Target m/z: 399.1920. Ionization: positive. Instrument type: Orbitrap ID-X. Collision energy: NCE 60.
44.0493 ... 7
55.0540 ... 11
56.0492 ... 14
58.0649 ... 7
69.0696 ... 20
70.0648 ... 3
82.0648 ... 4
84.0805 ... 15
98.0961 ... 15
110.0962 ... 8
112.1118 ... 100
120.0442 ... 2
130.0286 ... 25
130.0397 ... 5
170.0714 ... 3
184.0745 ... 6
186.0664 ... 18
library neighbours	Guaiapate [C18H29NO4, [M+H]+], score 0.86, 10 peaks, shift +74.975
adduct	[M+H]+
neutral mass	398.1855
formula	C23H22N6O
smiles	N#Cc1ccc(-c2nc(-c3ccc4c(c3)ncn4CCN3CCCCC3)no2)cc1
name	4-(3-{1-[2-(PIPERIDIN-1-YL)ETHYL]-1H-1,3-BENZODIAZOL-5-YL}-1,2,4-OXADIAZOL-5-YL)BENZONITRILE
